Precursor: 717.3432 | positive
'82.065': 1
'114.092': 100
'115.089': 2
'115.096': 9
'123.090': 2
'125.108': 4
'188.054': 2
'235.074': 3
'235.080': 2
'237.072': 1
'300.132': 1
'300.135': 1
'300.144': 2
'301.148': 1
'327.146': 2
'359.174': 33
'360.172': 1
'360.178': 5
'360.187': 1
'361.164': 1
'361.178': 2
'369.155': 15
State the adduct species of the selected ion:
[2M+H]+
Formula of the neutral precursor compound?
C15H26N4O4S
What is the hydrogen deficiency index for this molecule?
5
Please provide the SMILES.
CCn1nc(C)c(S(=O)(=O)N2CCCC2(COC)C(=O)NC)c1C
Instrument:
Bruker timsTOF Pro 2
Which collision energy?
40 eV
Collision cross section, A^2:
266.2
